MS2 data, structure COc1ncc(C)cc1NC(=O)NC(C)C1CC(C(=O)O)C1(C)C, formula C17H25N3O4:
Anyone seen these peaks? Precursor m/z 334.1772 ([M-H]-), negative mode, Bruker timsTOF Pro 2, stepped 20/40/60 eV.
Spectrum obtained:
122.049 ... 289
137.072 ... 67
170.119 ... 999
196.098 ... 63
334.177 ... 69
